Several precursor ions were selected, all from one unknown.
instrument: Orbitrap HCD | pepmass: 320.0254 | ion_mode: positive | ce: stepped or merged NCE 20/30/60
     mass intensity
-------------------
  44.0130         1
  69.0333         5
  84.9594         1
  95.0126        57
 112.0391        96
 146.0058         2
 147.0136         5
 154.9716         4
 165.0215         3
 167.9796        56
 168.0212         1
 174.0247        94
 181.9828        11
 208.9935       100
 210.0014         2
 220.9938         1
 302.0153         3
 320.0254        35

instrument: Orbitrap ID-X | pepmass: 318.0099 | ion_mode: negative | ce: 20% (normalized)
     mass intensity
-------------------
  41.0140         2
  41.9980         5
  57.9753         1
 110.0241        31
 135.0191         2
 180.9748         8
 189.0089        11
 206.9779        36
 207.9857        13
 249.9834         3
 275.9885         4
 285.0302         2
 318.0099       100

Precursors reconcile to 319.0181 from 320.0254 as [M+H]+; 319.0172 from 318.0099 as [M-H]-.
Empirical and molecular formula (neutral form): C14H10ClN3O2S. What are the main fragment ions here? from the [M+H]+ precursor, 208.9935 C9H6ClN2S+; 174.0247 C9H6N2S+; 112.0391 C5H6NO2+; 95.0126 C5H3O2+; 69.0333 C4H5O+. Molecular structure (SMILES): O=C(NNc1nc(-c2ccc(Cl)cc2)cs1)c1ccco1.
